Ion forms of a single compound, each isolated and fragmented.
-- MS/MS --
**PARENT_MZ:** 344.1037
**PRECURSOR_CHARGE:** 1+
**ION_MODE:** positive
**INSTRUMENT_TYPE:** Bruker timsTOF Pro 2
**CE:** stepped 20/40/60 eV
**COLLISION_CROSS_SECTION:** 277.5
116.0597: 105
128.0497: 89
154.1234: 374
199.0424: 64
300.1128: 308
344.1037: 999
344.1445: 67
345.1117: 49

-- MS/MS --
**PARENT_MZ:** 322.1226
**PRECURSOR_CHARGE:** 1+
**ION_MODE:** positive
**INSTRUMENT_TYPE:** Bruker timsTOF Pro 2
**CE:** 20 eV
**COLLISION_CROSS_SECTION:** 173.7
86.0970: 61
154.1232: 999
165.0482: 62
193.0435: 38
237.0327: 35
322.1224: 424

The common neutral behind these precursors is 321.1145 from 344.1037 as [M+Na]+; 321.1153 from 322.1226 as [M+H]+.
Formula	C15H19N3O3S
Fragments	from the [M+Na]+ precursor, 300.1128 C14H19N3NaOS+, 154.1234 C9H16NO+
Smiles	O=C(CCCn1c(-c2cccs2)noc1=O)N1CCCCC1
